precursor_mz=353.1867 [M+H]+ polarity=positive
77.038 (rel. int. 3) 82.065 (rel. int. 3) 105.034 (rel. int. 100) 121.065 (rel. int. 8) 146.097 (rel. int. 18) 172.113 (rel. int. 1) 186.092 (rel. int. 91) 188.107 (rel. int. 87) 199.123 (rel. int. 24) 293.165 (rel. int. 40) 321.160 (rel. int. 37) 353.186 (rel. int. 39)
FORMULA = C21H24N2O3
FRAGMENTS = 321.160 C20H21N2O2+; 293.165 C19H21N2O+; 199.123 C13H15N2+; 188.107 C12H14NO+; 186.092 C12H12NO+; 146.097 C10H12N+; 121.065 C8H9O+; 105.034 C7H5O+
DIAGNOSTIC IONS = 105.034 = benzoyl, 77.038 = phenyl
SMILES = COC(C(=O)NC1CCN(C(=O)c2ccccc2)CC1)c1ccccc1
INSTRUMENT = Bruker timsTOF Pro 2
COLLISION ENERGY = 20 eV
CCS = 183.6
